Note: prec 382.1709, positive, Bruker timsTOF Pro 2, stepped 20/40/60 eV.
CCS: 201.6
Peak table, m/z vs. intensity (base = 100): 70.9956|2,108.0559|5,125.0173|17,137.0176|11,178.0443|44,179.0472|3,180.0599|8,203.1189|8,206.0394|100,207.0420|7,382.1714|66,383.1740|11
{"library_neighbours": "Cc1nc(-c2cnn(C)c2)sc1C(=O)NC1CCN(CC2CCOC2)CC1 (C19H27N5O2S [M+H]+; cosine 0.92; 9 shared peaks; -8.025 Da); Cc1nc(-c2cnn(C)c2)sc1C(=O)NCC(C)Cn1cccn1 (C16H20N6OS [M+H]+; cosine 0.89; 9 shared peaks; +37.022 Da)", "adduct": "[M+H]+", "formula": "C20H23N5OS", "smiles": "C(=O)(c1sc(-c2cnn(C)c2)nc1C)N1CC(CN)C(c2ccccc2)C1"}
